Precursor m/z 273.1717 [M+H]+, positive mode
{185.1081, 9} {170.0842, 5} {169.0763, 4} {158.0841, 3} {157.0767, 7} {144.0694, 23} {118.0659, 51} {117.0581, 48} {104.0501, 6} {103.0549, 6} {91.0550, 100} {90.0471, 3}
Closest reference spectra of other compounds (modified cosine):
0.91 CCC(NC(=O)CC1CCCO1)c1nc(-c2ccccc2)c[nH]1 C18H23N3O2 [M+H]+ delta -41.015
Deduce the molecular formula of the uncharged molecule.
C15H20N4O
Peak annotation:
185.1081 C12H13N2+; 170.0842 C11H10N2+; 169.0763 C11H9N2+; 157.0767 C10H9N2+; 144.0694 C9H8N2+
Anyone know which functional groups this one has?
urea; benzene ring; imidazole
What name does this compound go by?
3-ethyl-1-[1-(4-phenyl-1H-imidazol-2-yl)propyl]urea
Give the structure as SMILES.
CCNC(=O)NC(CC)c1nc(-c2ccccc2)c[nH]1
Which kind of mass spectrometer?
Bruker timsTOF Pro 2
Energy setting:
60 eV
Collision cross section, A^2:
168.8
